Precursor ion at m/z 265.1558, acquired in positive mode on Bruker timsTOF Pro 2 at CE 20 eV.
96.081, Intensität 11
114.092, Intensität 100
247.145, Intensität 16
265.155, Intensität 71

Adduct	[M+H]+
Neutral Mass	264.1474
Formula	C14H20N2O3
Fragments	247.145 C14H19N2O2+; 114.092 C6H12NO+; 96.081 C6H10N+
Smiles	COc1cccc(NC(=O)CN2CCCC(O)C2)c1
